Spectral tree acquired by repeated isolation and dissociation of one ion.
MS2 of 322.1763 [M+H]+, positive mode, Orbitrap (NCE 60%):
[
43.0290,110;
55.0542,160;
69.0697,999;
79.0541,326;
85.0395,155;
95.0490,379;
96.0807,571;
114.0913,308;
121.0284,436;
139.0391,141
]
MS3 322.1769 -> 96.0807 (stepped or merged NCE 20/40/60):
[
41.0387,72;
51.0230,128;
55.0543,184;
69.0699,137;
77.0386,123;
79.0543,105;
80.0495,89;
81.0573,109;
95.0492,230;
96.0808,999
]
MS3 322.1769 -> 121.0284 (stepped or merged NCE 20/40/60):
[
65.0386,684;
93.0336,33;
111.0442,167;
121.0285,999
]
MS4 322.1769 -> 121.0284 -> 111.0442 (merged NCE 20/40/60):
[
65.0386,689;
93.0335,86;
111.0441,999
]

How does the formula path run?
C16H24N3O4+ -(C10H14N2O4)-> C6H10N+
C16H24N3O4+ -(C9H19N3O2)-> C7H5O2+
{"formula": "C16H23N3O4", "class": "Benzene and substituted derivatives / Benzoic acids and derivatives", "smiles": "CCOC(=O)c1ccc(OC(=O)CCCCCN=C(N)N)cc1", "name": "gabexate"}
